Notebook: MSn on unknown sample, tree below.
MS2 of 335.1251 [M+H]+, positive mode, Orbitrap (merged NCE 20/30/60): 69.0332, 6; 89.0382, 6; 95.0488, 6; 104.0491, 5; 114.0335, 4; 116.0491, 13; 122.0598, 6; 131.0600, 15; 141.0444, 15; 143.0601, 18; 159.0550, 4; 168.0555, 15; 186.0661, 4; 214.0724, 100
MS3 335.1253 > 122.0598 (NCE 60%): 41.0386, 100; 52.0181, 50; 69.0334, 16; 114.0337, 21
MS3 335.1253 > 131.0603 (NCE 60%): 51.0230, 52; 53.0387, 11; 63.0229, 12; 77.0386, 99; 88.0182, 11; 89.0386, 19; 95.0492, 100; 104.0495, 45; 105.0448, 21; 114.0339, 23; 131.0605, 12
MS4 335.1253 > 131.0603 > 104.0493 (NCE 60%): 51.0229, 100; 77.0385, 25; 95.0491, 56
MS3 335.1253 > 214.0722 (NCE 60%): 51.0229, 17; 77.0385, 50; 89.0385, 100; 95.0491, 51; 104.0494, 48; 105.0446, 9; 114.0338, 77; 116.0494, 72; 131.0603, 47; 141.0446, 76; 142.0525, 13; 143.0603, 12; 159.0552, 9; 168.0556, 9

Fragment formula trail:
C17H15N6O2+ -(C10H7N5O)-> C7H8NO+
C17H15N6O2+ -(C7H7NO)-> C10H8N5O+
{"formula": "C17H14N6O2", "smiles": "O=c1c2nnn(-c3ccccc3)c2ncn1Cc1cnoc1C1CC1"}
